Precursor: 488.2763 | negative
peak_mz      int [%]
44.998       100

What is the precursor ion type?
[M+HCOO]-
Formula:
C25H37N3O4
Annotation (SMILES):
CCOc1cc2c(cc1CNC(=O)N1CCC(CC(=O)NC3CCCC3)CC1)OC(C)C2
Instrument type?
Orbitrap ID-X
Energy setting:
merged NCE 15/20/60
